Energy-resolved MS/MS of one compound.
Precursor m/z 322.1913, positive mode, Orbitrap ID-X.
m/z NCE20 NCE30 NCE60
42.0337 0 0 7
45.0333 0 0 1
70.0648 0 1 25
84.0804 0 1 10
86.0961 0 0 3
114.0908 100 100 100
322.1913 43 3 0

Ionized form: [M+H]+
Q: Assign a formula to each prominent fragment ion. 114.0908 C6H12NO+; 84.0804 C5H10N+; 70.0648 C4H8N+
Composition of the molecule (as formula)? C20H23N3O
Output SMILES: c1ccc(Cc2nc3ccccc3n2CCN2CCOCC2)cc1
